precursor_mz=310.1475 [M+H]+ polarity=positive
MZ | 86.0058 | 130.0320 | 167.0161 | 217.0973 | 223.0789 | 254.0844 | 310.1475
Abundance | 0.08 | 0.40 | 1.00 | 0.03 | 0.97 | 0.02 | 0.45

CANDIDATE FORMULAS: C6H19ClF3N9 (-0.6 ppm), C16H23NO3S (+1.2 ppm), C11H24ClN5OS (+3.9 ppm); 13 CHNOPSFCl formulas within 5 ppm
FORMULA: C16H23NO3S
FRAGMENTS: 223.0789 C12H15O2S+; 167.0161 C8H7O2S+; 130.0320 C5H8NOS+; 86.0058 C3H4NS+
NEUTRAL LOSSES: C4H9NO (morpholine) to 223.0789
SMILES: CCCCOc1ccc(C(=S)N2CCOCC2)cc1OC
NAME: 4-(4-butoxy-3-methoxybenzothioyl)morpholine
INSTRUMENT: Orbitrap ID-X
COLLISION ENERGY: NCE 30
